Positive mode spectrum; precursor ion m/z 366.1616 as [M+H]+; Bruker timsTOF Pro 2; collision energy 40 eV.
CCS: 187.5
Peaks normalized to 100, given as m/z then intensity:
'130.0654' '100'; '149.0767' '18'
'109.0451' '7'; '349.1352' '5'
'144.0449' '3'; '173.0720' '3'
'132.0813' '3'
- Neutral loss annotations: H3N (ammonia) to 349.1352
- What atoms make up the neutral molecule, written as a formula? C21H20FN3O2
- Can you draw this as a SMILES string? NC(=O)c1cn(CC(=O)N2CCCC2c2ccc(F)cc2)c2ccccc12
